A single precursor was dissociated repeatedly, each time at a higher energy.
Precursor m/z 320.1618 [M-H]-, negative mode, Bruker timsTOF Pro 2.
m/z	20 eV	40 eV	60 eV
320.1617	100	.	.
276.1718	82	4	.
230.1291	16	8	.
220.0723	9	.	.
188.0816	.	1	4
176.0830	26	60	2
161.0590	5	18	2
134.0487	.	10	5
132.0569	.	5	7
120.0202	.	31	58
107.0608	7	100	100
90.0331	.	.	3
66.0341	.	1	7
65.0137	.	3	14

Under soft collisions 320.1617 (C16H22N3O4-) leads; under hard collisions 107.0608 (C6H7N2-) leads.
Fragment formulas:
276.1718 C15H22N3O2-, 230.1291 C13H16N3O-, 176.0830 C9H10N3O-, 134.0487 C7H6N2O-, 120.0202 C5H2N3O-, 107.0608 C6H7N2-, 65.0137 C3HN2-
Assigned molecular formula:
C16H23N3O4
Which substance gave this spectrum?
1-(5-cyclopropyl-1H-pyrazole-3-amido)-3-ethoxy-2,2-dimethylcyclobutane-1-carboxylic acid
SMILES:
CCOC1CC(NC(=O)c2cc(C3CC3)[nH]n2)(C(=O)O)C1(C)C
